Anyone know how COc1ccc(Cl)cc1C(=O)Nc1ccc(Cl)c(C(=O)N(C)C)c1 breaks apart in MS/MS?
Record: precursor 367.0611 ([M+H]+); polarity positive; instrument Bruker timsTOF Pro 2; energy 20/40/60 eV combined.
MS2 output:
mz,intensity,formula
77.039,6,C6H5+
111.000,20,C6H4Cl+
125.987,20,
153.982,8,
154.990,5,C7H4ClO2+
169.005,100,C8H6ClO2+
322.004,40,C15H10Cl2NO3+
367.062,37,C17H17Cl2N2O3+
CCS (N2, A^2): 188.2
